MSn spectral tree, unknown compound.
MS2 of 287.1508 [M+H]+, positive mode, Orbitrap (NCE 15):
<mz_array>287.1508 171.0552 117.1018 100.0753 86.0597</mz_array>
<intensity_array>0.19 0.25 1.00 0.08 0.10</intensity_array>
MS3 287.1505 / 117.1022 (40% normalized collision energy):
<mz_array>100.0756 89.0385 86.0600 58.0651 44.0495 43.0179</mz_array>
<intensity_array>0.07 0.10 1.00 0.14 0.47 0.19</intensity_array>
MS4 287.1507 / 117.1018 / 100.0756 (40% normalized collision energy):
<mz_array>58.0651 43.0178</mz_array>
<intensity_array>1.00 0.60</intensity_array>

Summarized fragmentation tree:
C15H19N4O2+, minus C10H6N2O gives C5H13N2O+, minus H3N gives C5H10NO+
{"formula": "C15H18N4O2", "smiles": "CC(=O)NCCN(C)C(=O)c1ccccc1-c1ncc[nH]1"}
